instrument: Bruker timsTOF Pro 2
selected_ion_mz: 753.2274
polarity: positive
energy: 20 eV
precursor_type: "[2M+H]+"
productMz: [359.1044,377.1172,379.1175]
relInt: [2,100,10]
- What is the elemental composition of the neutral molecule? C18H20N2O5S
